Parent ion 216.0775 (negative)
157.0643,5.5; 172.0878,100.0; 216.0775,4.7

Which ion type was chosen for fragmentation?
[M-H]-
Mass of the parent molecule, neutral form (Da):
217.0851
What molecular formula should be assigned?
C11H11N3O2
Main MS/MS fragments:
172.0878 C10H10N3-, 157.0643 C9H7N3-
SMILES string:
c1(-c2nnc(C)n2C)ccc(C(=O)O)cc1
Which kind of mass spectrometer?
Orbitrap ID-X
Collision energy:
NCE 30%
